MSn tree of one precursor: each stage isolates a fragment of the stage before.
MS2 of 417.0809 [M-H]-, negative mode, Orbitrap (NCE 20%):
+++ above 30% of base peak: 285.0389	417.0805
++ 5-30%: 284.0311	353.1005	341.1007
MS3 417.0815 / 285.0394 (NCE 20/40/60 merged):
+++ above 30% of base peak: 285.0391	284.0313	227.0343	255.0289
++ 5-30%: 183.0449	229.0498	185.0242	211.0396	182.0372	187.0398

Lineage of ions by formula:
C20H17O10-, minus C5H8O4 gives C15H9O6-
So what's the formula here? C20H18O10. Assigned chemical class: Flavonoids / Flavonoid glycosides. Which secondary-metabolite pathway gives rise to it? Shikimates and Phenylpropanoids > Flavonoids > Flavonols. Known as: Juglanin. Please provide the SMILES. O=c1c(OC2OC(CO)C(O)C2O)c(-c2ccc(O)cc2)oc2cc(O)cc(O)c12. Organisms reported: Rosa gallica, Polygonum aviculare, Phlebodium decumanum, Rosa rugosa and others.
